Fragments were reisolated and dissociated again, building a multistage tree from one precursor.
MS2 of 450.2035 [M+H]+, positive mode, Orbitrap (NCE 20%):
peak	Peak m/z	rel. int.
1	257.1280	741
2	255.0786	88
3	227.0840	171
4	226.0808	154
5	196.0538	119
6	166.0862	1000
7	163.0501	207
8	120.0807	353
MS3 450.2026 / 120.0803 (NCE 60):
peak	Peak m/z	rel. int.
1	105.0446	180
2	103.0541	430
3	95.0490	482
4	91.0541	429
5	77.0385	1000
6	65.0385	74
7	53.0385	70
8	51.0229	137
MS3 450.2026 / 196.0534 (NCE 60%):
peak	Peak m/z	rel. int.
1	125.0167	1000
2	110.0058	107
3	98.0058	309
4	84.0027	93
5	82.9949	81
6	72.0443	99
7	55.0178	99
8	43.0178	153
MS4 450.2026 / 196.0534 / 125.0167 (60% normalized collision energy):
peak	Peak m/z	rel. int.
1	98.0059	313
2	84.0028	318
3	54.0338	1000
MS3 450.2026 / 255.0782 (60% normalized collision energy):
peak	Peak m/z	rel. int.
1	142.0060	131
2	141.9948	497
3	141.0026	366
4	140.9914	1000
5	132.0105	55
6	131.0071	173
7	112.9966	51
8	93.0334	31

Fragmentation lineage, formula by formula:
C25H28N3O5+, minus C17H18N2O5 gives C8H10N+
C25H28N3O5+, minus C12H20N3O3 gives C13H8O2+
C25H28N3O5+, minus C11H17NO2 gives C14H11N2O3+
{"formula": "C25H27N3O5", "smiles": "O=C(NC(Cc1ccccc1)C(=O)O)C1CCC(Cn2c(=O)[nH]c3ccccc3c2=O)CC1"}
